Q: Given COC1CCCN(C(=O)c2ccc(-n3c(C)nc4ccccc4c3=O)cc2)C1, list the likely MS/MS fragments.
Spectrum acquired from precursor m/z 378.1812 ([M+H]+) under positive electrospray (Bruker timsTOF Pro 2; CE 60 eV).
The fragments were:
103.0184 ... 7 | 104.0263 ... 15 | 119.0734 ... 6 | 120.0451 ... 7 | 130.0660 ... 20 |
144.0449 ... 9 | 158.0606 ... 8 | 158.0972 ... 29 | 185.0842 ... 10 | 186.0918 ... 24 |
187.0998 ... 19 | 203.0942 ... 5 | 227.1185 ... 6 | 235.0874 ... 10 | 236.0947 ... 15 |
259.1453 ... 100 | 292.1084 ... 7 | 378.1828 ... 6
CCS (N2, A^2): 198.3
